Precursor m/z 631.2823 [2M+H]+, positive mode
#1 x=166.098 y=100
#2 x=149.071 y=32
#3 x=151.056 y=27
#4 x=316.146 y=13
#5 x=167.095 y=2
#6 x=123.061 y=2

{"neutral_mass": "315.1383", "formula": "C17H18FN3O2", "fragments": "316.146 C17H19FN3O2+; 151.056 C9H8FO+; 149.071 C8H9N2O+", "smiles": "O=C(NC1CCOc2ccc(F)cc21)c1cc2n(n1)CCCC2", "instrument": "Bruker timsTOF Pro 2", "collision_energy": "40 eV", "ccs": "236.2"}
